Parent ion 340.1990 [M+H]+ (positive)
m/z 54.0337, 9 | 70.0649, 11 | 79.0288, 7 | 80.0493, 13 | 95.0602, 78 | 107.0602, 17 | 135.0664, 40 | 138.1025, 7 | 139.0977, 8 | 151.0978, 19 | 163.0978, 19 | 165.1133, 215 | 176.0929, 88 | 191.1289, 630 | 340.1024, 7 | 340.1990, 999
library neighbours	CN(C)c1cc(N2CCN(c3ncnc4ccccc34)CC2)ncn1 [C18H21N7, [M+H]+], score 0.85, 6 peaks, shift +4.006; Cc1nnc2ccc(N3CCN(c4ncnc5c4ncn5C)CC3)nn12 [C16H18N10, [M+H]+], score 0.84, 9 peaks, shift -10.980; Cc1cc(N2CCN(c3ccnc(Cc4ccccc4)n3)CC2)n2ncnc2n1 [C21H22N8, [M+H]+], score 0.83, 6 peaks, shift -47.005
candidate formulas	C16H21N9 (-0.8 ppm), C15H25N5O4 (+3.2 ppm), C13H27F2N5OS (+3.8 ppm); 13 CHNOPSFCl formulas within 5 ppm
formula	C16H21N9
fragments	191.1289 C10H15N4+; 176.0929 C8H10N5+; 165.1133 C8H13N4+; 135.0664 C6H7N4+
smiles	Cc1nnc2ccc(N3CCN(c4cc(N(C)C)ncn4)CC3)nn12
instrument	Orbitrap ID-X
collision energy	NCE 20/45/60 merged
